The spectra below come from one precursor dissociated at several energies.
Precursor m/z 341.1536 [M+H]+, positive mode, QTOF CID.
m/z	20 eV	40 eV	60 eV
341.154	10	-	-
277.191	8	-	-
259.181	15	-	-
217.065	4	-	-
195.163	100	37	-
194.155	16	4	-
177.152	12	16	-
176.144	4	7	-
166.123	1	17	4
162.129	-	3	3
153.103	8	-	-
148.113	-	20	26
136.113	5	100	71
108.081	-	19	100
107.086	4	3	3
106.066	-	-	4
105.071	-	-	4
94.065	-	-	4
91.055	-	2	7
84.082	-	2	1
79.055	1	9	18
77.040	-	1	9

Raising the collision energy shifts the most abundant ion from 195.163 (C12H21NO+) to 108.081 (C7H10N+).
1. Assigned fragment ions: 195.163 C12H21NO+; 194.155 C12H20NO+; 177.152 C12H19N+; 166.123 C10H16NO+; 148.113 C10H14N+; 136.113 C9H14N+; 108.081 C7H10N+; 79.055 C6H7+
2. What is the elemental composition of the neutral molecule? C16H24N2O4S
3. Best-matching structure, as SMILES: O1C(C)(C)CN(S(=O)(=O)Cc2ccon2)CC12CC1CCC2C1
